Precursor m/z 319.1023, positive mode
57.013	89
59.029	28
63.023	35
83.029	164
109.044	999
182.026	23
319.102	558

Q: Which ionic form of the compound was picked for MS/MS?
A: [M+H]+
Q: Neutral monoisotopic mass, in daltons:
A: 318.0951
Q: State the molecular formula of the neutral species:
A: C15H15FN4OS
Q: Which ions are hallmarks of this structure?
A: 109.044 = fluorobenzyl
Q: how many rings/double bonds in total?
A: 10
Q: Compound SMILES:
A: CCCc1cc(=O)nc2[nH]nc(SCc3ccccc3F)n12
Q: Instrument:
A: Orbitrap ID-X, MSn scans merged into one pseudo-MS2
Q: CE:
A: NCE 20/30/40/60 merged
